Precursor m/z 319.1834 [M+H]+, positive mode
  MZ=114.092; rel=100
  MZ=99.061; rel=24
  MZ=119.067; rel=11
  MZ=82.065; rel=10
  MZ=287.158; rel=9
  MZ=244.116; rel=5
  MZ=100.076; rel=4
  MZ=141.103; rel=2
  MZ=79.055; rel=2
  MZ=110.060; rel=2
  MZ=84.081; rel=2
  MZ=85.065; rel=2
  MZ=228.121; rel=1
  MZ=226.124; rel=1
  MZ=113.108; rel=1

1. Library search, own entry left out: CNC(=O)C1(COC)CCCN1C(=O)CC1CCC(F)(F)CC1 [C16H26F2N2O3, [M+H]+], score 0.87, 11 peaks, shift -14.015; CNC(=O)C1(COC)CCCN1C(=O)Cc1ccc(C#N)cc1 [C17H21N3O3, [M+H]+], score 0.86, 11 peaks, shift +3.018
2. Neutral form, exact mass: 318.1755
3. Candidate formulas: C15H24F2N2O3 (+2.0 ppm), C13H26F4N2S (+2.6 ppm), C16H31O2PS (-6.6 ppm), C21H22N2O (+9.1 ppm); 27 CHNOPSFCl formulas within 10 ppm
4. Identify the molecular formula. C15H24F2N2O3
5. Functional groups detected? amide; methoxy; pyrrolidine
6. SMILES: FC1(F)CCC(C(=O)N2CCCC2(COC)C(=O)NC)CC1
7. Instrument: Bruker timsTOF Pro 2
8. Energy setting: 40 eV
9. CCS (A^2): 172.8
